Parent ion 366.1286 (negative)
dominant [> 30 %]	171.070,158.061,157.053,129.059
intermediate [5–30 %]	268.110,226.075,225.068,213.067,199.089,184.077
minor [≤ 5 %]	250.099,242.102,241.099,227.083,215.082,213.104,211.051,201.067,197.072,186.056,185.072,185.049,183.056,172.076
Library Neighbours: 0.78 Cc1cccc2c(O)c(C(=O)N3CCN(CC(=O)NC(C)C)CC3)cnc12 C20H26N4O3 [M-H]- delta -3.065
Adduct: [M-H]-
Formula: C20H21N3O2S
Fragments: 268.110 C15H14N3O2-; 226.075 C13H10N2O2-; 213.067 C12H9N2O2-; 199.089 C12H11N2O-; 171.070 C11H9NO-; 158.061 C10H8NO-; 157.053 C10H7NO-; 129.059 C9H7N-
Rdbe: 12
Smiles: Cc1cccc2c(O)c(C(=O)N3CCN(Cc4cccs4)CC3)cnc12
Instrument: Bruker timsTOF Pro 2
Collision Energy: 60 eV
Ccs: 195.6
